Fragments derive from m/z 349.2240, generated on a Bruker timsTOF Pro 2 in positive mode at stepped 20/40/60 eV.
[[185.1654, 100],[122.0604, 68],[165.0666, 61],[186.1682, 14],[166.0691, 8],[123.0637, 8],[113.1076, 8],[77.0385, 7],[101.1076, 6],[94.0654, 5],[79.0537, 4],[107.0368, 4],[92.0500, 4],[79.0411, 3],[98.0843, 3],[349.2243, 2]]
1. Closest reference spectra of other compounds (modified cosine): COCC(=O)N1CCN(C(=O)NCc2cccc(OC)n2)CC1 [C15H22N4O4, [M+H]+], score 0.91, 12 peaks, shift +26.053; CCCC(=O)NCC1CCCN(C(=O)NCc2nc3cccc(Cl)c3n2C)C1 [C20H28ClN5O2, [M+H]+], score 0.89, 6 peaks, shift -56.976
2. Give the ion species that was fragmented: [M+H]+
3. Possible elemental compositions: C11H28N10OS (-0.3 ppm), C18H28N4O3 (+1.7 ppm), C13H28F4N4O2 (+5.4 ppm); 22 CHNOPSFCl formulas within 10 ppm
4. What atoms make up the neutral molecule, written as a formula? C18H28N4O3
5. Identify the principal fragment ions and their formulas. 185.1654 C10H21N2O+; 165.0666 C8H9N2O2+; 122.0604 C7H8NO+
6. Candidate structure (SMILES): COc1cccc(CNC(=O)N2CCN(C3CCOCC3)CC2C)n1
